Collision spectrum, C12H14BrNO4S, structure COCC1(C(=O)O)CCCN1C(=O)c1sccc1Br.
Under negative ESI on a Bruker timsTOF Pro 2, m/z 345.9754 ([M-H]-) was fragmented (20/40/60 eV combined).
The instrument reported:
> Peak: 345.976, Intensity: 15 (C12H13BrNO4S-)
> Peak: 269.959, Intensity: 74 (C10H9BrNOS-)
> Peak: 218.913, Intensity: 20
> Peak: 190.034, Intensity: 35 (C10H8NOS-)
> Peak: 160.906, Intensity: 12 (C4H2BrS-)
> Peak: 107.968, Intensity: 4 (C5OS-)
> Peak: 79.974, Intensity: 3 (C4S-)
> Peak: 78.919, Intensity: 100 (Br-)
CCS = 163.2
